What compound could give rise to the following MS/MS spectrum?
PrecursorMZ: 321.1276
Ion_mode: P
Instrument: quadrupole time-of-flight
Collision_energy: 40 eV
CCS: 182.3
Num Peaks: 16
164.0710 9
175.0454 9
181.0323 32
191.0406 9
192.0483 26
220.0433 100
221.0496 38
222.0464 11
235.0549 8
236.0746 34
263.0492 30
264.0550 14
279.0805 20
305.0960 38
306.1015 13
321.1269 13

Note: [M+H]+ assumed; M = 321.1276 - 1.0073 = 320.1203 Da.
56 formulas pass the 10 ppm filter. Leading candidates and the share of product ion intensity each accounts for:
C8H22ClFN6O2S +1.8 ppm, 76%
C16H20N2O3S +2.7 ppm, 83%
C10H21N6O2PS +5.9 ppm, 83%
Tied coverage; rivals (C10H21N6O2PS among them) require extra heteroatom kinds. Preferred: C16H20N2O3S, +2.7 ppm, RDBE 8.
The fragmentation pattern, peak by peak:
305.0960 C15H17N2O3S+, loss of CH4
279.0805 C13H15N2O3S+, loss of propene (C3H6)
263.0492 C12H11N2O3S+, loss of C4H10
236.0746 C12H14NO2S+, loss of C4H7NO
235.0549 C11H11N2O2S+, loss of C5H10O
220.0433 C11H10NO2S+, loss of C5H11NO
192.0483 C10H10NOS+, loss of C6H11NO2
191.0406 C10H9NOS+, loss of C6H12NO2
175.0454 C10H9NS+, loss of C6H12NO3
Substructure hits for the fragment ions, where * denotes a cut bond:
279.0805 *NC(=O)c1sc(-c2ccc(OC)c(OC)c2)nc1C
236.0746 *c1sc(-c2ccc(OC)c(OC)c2)nc1C
Note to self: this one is COc1ccc(-c2nc(C)c(C(=O)NC(C)C)s2)cc1OC, C16H20N2O3S.
